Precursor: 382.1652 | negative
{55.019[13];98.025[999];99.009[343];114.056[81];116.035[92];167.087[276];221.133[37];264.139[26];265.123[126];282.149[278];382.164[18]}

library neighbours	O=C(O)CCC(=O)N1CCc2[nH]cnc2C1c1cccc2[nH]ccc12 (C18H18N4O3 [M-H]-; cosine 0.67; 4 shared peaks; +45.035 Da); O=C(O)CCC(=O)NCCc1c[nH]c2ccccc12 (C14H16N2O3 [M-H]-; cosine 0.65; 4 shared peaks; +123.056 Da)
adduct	[M-H]-
candidate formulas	C17H26ClN5O3 (+0.2 ppm), C10H25F4N7O2S (-0.5 ppm), C12H23F2N7O5 (-1.0 ppm), C22H25NO5 (-2.1 ppm); 37 CHNOPSFCl formulas within 5 ppm
formula	C22H25NO5
precursor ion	C22H24NO5-
fragments	282.149 C18H20NO2-, 265.123 C18H17O2-, 221.133 C17H17-, 167.087 C13H11-, 116.035 C4H6NO3-, 114.056 C5H8NO2-, 99.009 C4H3O3-, 98.025 C4H4NO2-
class	Benzene and substituted derivatives / Biphenyls and derivatives
smiles	OC(=O)C(C)CC(Cc1ccc(-c2ccccc2)cc1)NC(=O)CCC(=O)O
name	Sacubitrilat
instrument	Orbitrap ID-X
collision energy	NCE 30%
